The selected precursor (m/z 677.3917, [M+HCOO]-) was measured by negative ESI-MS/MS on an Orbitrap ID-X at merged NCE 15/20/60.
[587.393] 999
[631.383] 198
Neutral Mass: 632.3924
Formula: C36H56O9
Fragments: 631.383 C36H55O9-, 587.393 C35H55O7-
Class: Terpene glycosides
Np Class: Terpenoids; Triterpenoids; Ursane and Taraxastane triterpenoids
Smiles: CC1CCC2(C(=O)O)CCC3(C(=O)O)C(=CCC4C5(C)CCC(OC6OC(C)C(O)C(O)C6O)C(C)(C)C5CCC43C)C2C1C
Reported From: Tetraena coccinea, Uncaria tomentosa, Uncaria guianensis and 4 more
